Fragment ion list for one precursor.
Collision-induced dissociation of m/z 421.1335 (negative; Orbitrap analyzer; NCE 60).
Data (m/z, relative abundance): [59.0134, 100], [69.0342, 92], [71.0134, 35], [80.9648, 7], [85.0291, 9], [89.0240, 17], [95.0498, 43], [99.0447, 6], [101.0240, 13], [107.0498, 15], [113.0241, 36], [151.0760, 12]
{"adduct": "[M+HCOO]-", "fragments": "113.0241 C5H5O3-; 107.0498 C7H7O-; 101.0240 C4H5O3-; 95.0498 C6H7O-; 89.0240 C3H5O3-; 71.0134 C3H3O2-; 69.0342 C4H5O-; 59.0134 C2H3O2-", "formula": "C16H24O10", "rdbe": "5", "class": "Terpene glycosides", "np_class": "Terpenoids > Monoterpenoids", "name": "Loganic acid", "smiles": "OC(=O)C1=COC(OC2OC(CO)C(O)C(O)C2O)C2C1CC(O)C2C", "reported_from": "Strychnos lucida, Strychnos nux-vomica, among others"}
